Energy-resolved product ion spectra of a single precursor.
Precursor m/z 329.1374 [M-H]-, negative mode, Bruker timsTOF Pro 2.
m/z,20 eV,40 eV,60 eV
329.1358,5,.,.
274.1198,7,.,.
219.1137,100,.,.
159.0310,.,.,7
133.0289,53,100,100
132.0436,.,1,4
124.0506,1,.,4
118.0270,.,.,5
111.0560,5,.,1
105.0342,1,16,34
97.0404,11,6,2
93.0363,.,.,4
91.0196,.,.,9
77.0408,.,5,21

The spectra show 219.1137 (C12H15N2O2-) as the strongest signal at low energy, with 133.0289 (C8H5O2-) taking its place at high energy.
formula	C15H18N6O3
smiles	COc1ccccc1C(=O)N1CCN(C(=O)Cn2cnnn2)CC1
name	1-[4-(2-methoxybenzoyl)piperazin-1-yl]-2-(1H-1,2,3,4-tetrazol-1-yl)ethan-1-one
